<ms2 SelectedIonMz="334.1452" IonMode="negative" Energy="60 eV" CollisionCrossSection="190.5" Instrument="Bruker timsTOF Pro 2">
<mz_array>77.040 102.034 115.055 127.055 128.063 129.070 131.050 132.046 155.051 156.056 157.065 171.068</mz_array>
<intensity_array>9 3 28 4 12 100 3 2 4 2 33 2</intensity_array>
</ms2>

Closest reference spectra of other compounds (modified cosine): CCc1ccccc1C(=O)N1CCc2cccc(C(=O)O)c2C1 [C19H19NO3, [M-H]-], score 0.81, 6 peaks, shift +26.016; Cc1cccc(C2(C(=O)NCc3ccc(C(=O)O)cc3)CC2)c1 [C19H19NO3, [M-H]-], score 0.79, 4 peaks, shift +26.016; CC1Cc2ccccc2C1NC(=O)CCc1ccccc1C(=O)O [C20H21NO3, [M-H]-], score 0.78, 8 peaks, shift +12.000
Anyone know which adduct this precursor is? [M-H]-
Which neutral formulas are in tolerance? C21H21NO3 (+1.0 ppm), C15H23F2NO5 (-5.8 ppm), C14H26FN3OS2 (+7.0 ppm), C19H20F3NO (+8.3 ppm); 44 CHNOPSFCl formulas within 10 ppm
Composition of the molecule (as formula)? C21H21NO3
Fragment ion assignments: 157.065 C11H9O-; 155.051 C11H7O-; 129.070 C10H9-; 128.063 C10H8-; 127.055 C10H7-; 115.055 C9H7-; 77.040 C6H5-
Name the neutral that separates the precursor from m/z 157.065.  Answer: C10H11NO2
In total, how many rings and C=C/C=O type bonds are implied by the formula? 12
Compound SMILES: O=C(O)CCN(Cc1ccccc1)C(=O)C1C2Cc3ccccc3C21
Library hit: 3-(1-{1H,1aH,6H,6aH-cyclopropa[a]inden-1-yl}-N-benzylformamido)propanoic acid
